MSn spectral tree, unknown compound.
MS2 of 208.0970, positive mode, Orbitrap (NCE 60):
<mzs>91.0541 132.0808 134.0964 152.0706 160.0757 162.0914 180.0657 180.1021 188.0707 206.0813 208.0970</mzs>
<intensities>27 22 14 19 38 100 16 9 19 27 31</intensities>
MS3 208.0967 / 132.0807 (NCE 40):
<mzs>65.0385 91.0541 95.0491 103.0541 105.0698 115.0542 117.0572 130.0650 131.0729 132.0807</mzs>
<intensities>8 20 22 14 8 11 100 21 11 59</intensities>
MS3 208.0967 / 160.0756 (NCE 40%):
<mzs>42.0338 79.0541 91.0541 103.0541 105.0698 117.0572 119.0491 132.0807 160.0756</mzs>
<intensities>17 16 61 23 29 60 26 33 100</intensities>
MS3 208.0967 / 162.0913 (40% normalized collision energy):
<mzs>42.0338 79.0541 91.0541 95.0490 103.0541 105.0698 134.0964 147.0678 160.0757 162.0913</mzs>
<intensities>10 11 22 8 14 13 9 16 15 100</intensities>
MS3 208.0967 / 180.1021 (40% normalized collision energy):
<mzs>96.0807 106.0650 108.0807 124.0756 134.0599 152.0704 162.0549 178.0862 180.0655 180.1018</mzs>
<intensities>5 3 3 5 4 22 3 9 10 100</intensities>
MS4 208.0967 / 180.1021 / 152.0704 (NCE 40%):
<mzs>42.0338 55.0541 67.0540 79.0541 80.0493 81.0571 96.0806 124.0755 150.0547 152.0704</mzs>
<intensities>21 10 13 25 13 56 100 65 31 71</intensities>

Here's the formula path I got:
C11H14NO3+, minus C2H4O3 gives C9H10N+
C11H14NO3+, minus CH4O2 gives C10H10NO+
C11H14NO3+, minus CH2O2 gives C10H12NO+
C11H14NO3+, minus CO gives C10H14NO2+, minus C2H4 gives C8H10NO2+
- Adduct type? [M+H]+
- Assigned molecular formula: C11H13NO3
- Top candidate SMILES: Cn1cc(C(=O)O)c2c(c1=O)CCCC2
